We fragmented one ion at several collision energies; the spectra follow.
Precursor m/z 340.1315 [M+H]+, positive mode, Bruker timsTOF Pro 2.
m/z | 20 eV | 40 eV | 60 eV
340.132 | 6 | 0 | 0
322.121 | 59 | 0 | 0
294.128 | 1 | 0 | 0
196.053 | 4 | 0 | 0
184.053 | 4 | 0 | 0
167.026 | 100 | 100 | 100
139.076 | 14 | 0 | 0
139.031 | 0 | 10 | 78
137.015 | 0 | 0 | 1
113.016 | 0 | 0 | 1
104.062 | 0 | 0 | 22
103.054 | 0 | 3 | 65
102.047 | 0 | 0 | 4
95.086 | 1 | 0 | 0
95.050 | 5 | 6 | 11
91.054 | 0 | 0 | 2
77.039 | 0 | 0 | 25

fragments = 322.121 C17H21ClNO3+; 167.026 C9H8ClO+; 139.076 C8H11O2+; 139.031 C8H8Cl+; 104.062 C8H8+; 103.054 C8H7+; 95.050 C6H7O+; 77.039 C6H5+
formula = C17H22ClNO4
smiles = Cc1cc(Cl)c(C(=O)NCC(C(=O)O)C2CCOCC2)cc1C
